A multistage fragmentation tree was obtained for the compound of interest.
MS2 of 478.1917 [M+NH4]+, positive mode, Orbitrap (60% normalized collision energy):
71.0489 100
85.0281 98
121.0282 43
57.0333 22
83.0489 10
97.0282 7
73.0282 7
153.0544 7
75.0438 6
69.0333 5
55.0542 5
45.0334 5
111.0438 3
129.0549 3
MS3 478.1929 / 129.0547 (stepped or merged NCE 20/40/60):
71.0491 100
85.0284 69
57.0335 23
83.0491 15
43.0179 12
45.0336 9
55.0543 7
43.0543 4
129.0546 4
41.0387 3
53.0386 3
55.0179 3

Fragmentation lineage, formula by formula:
C20H32NO12+, minus C14H23NO9 gives C6H9O3+
- Molecular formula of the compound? C20H28O12
- Resolved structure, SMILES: COC(=O)c1ccccc1OC1OC(CO)C(O)C(O)C1OC1OC(C)C(O)C(O)C1O
